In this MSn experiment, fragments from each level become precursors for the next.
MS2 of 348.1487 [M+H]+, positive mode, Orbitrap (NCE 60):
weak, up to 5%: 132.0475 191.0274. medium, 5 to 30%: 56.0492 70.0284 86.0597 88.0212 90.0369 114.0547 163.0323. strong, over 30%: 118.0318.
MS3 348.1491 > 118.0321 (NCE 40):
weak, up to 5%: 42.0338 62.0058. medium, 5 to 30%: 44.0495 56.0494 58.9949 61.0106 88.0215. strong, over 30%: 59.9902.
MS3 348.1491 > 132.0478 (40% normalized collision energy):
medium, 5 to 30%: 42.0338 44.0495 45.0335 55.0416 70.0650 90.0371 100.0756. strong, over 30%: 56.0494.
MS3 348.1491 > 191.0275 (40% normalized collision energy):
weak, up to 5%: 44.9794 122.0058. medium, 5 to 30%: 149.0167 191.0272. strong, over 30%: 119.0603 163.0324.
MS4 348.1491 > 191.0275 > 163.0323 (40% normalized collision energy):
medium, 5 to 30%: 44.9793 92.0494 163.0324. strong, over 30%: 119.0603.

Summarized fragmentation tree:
C16H22N5O2S+ -(C12H14N4O)-> C4H8NOS+
C16H22N5O2S+ -(C11H12N4O)-> C5H10NOS+
Formula: C16H21N5O2S
Smiles: CC(C)c1ccc(-n2nnnc2SCC(=O)N2CCOCC2)cc1
